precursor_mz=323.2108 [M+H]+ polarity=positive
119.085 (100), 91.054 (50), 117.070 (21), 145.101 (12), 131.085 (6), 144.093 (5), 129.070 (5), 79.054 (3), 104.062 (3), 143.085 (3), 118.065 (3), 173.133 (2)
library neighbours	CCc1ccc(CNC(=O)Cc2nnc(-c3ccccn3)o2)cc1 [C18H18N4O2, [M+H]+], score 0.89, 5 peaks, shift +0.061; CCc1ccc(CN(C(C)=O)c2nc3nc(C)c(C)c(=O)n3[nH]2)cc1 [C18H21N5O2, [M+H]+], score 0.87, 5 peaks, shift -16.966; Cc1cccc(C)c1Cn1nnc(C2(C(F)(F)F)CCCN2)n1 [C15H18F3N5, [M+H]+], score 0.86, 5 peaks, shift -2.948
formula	C21H26N2O
fragments	145.101 C11H13+; 144.093 C11H12+; 131.085 C10H11+; 129.070 C10H9+; 119.085 C9H11+; 117.070 C9H9+; 91.054 C7H7+
rdbe	10
groups	amide, benzene ring
smiles	CCc1ccc(CC(C)(C)C=NNC(=O)Cc2ccccc2)cc1
instrument	Orbitrap ID-X
collision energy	NCE 60
